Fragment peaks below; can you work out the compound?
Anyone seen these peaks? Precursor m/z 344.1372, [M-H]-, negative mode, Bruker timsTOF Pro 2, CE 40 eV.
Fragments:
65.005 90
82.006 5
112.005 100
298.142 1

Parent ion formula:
C16H18N5O4-
Fragment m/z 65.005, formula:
C4HO-
What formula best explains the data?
C16H19N5O4
Proposed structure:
Cc1cc(N2CCC(NC(=O)c3ccc([N+](=O)[O-])o3)CC2)nc(C)n1
